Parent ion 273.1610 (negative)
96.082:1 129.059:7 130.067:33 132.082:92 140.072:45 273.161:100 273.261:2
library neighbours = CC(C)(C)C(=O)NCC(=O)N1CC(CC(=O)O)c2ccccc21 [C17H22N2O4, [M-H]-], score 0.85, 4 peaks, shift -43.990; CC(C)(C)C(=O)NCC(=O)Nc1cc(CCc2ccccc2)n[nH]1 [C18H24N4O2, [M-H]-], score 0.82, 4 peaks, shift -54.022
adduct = [M-H]-
formula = C16H22N2O2
rdbe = 7
smiles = CC(C)(C)C(=O)NCC(=O)Nc1ccc2c(c1)CCC2
instrument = Bruker timsTOF Pro 2
collision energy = stepped 20/40/60 eV
ccs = 177.9
